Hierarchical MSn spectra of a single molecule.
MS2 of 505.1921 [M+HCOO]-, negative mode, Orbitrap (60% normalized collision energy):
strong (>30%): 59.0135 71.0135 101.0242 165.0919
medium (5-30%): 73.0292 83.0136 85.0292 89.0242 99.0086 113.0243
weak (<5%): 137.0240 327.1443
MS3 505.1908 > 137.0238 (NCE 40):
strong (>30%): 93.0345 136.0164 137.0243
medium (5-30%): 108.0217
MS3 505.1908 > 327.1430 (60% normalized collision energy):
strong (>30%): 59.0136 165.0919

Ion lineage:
C22H33O13- -(C15H28O10)-> C7H5O3-
C22H33O13- -(C6H10O6)-> C16H23O7-
FORMULA	C21H32O11
CLASS	Fatty acyl glycosides
SMILES	CC(CCc1ccc(O)cc1)OC1OC(COC2OCC(O)(CO)C2O)C(O)C(O)C1O
REPORTED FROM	Parthenocissus tricuspidata, Betula pubescens, Betula platyphylla, among others
